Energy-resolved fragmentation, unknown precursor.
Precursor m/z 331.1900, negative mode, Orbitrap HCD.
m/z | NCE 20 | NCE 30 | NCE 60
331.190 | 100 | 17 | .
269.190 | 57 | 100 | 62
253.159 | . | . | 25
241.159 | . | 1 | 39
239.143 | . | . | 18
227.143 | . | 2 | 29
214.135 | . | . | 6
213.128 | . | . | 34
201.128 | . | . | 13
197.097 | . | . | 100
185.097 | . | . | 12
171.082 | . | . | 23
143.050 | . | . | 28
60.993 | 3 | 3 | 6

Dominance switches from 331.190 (C20H27O4-) to 197.097 (C14H13O-) across the collision energy range.
Adduct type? [M-H]-. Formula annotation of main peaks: 269.190 C19H25O-; 253.159 C18H21O-; 241.159 C17H21O-; 239.143 C17H19O-; 227.143 C16H19O-; 213.128 C15H17O-; 201.128 C14H17O-; 197.097 C14H13O-. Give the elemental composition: C20H28O4. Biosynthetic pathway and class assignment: Terpenoids / Diterpenoids / Pimarane and Isopimarane diterpenoids. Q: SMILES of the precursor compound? C=CC1(C)C=C2C(=O)CC3C(C)(C)CCCC3(C(=O)O)C2(O)CC1. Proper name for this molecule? sphaeropsidin C. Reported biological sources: Sphaeropsis sapinea, Diplodia quercivora, Diplodia corticola.
